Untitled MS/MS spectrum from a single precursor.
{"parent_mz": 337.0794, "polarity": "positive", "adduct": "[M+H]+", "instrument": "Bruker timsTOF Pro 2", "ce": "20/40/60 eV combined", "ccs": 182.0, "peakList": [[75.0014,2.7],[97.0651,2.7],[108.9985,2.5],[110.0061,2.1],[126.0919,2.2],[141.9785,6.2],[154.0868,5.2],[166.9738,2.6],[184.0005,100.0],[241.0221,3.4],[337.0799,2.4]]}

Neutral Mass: 336.0715
Precursor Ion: C14H17N4O2S2+
Fragments: 241.0221 C8H9N4OS2+; 184.0005 C6H6N3S2+; 154.0868 C8H12NO2+
Formula: C14H16N4O2S2
Rdbe: 9
Groups: amide, thiophene
Smiles: O=C(CNC(=O)C1CCCC1)Nc1nnc(-c2ccsc2)s1
